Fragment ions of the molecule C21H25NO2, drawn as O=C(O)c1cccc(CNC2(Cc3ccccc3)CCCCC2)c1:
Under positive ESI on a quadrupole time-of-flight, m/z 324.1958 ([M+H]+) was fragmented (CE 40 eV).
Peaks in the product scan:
77.0384	2
81.0697	4
91.0544	93
95.0858	6
105.0701	10
117.0700	4
135.0443	100
